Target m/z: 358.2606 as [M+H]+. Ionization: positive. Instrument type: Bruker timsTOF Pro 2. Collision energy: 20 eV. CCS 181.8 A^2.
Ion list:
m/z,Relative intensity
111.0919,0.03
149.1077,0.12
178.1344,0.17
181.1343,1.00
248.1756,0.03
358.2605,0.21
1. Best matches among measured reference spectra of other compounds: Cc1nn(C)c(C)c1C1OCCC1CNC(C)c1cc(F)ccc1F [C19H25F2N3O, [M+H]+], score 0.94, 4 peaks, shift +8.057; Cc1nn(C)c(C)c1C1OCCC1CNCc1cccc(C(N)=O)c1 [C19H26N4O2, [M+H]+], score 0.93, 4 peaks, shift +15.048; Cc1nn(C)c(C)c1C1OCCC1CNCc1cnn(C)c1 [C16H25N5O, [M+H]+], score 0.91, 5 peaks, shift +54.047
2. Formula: C20H31N5O
3. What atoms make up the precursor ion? C20H32N5O+
4. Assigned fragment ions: 181.1343 C10H17N2O+, 178.1344 C10H16N3+, 149.1077 C9H13N2+
5. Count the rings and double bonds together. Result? 8
6. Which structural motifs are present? secondary amine, pyrazole
7. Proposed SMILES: Cc1nn(C)c(C)c1C1OCCC1CNCc1ccnn1C1CCCC1
